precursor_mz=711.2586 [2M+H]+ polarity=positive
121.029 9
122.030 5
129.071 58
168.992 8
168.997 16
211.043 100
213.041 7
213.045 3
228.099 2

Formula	C20H21NO3S
Fragments	211.043 C10H11O3S+, 168.997 C7H5O3S+, 129.071 C10H9+
Rdbe	11
Groups	amide, sulfone, benzene ring
Smiles	CC(C)S(=O)(=O)c1ccc(C(=O)NC2C3Cc4ccccc4C32)cc1
Instrument	Bruker timsTOF Pro 2
Collision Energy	60 eV
Ccs	279.5
